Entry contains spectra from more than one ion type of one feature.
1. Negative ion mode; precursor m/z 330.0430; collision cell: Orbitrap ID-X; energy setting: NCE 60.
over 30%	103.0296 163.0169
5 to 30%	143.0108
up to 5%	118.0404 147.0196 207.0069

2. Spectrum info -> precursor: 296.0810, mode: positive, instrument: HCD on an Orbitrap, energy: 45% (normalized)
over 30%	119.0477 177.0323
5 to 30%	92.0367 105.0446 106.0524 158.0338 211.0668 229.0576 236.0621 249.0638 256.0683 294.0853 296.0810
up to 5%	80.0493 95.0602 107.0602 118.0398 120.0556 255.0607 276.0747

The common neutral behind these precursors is 295.0736 from 330.0430 as [M+Cl]-, 295.0737 from 296.0810 as [M+H]+.
1. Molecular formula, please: C14H9F4N3
2. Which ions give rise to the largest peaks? from the [M+Cl]- precursor, 163.0169 C7H3F4-; 143.0108 C7H2F3-; 103.0296 C6H3N2-
3. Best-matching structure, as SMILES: c1(C(F)(F)F)cc(F)cc(CNc2ccc(C#N)nc2)c1
4. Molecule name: 5-({[3-fluoro-5-(trifluoromethyl)phenyl]methyl}amino)pyridine-2-carbonitrile
